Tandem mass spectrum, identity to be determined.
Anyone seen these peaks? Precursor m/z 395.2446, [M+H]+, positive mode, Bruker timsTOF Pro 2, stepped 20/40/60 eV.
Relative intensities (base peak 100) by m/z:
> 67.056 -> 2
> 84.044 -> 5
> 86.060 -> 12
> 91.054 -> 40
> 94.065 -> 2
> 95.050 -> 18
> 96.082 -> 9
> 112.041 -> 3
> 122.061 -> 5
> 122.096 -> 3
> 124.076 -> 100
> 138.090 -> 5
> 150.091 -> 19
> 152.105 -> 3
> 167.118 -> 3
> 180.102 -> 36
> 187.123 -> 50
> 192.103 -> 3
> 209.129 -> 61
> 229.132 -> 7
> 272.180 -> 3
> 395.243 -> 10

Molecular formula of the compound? C23H30N4O2. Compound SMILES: Cc1nn(Cc2ccccc2)c(C)c1C1COCCN1C(=O)C=C1CCNCC1.
